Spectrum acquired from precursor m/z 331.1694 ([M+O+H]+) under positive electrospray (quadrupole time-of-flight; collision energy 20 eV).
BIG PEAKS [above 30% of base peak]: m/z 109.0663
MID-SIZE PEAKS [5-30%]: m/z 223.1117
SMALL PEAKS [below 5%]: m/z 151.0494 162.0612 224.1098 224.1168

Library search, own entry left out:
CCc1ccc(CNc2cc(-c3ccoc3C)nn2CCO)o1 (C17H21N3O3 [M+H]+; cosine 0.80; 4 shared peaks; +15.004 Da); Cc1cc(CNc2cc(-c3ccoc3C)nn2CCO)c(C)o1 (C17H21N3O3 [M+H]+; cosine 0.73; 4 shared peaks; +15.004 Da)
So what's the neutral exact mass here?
314.1664
Possible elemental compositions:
C15H26N2O3S (+2.5 ppm), C20H23FO2 (-3.2 ppm), C13H28FO5P (+4.4 ppm), C15H29ClF2S (+8.1 ppm); 31 CHNOPSFCl formulas within 10 ppm
MolecularFormula:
C15H26N2O3S
Identify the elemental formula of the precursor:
C15H27N2O4S+
What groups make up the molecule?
tertiary amine, sulfonamide, piperidine, furan
Any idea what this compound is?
N-({1-[(5-ethylfuran-2-yl)methyl]piperidin-3-yl}methyl)-N-methylmethanesulfonamide
Resolved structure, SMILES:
C1CC(CN(C)S(C)(=O)=O)CN(Cc2ccc(CC)o2)C1
